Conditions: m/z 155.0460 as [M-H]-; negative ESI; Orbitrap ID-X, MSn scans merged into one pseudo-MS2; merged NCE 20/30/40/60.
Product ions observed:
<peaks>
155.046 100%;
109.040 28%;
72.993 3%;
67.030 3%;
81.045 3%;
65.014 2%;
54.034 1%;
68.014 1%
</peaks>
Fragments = 109.040 C5H5N2O-, 72.993 C2HO3-, 67.030 C3H3N2-
Neutral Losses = CH2O2 (formic acid (or H2O + CO)) to 109.040
Formula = C6H8N2O3
Rdbe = 4
Smiles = Cn1cncc1C(O)C(=O)O
